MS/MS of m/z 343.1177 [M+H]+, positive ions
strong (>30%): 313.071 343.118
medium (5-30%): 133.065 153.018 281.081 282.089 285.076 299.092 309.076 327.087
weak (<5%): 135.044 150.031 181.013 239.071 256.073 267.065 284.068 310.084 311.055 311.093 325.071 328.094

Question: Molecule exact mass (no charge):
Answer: 342.1103
Question: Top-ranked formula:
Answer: C19H18O6
Question: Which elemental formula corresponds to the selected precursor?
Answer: C19H19O6+
Question: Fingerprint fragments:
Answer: 153.018 = flavonoid A-ring RDA ion (1,3A+)
Question: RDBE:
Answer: 11
Question: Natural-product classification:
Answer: Shikimates and Phenylpropanoids / Flavonoids
Question: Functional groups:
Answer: methoxy; benzene ring
Question: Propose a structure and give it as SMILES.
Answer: COc1ccc(-c2cc(=O)c3c(OC)c(OC)c(OC)cc3o2)cc1
Question: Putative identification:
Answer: Scutellarein tetramethyl ether
Question: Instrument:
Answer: Orbitrap ID-X
Question: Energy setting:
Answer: merged NCE 20/45/60
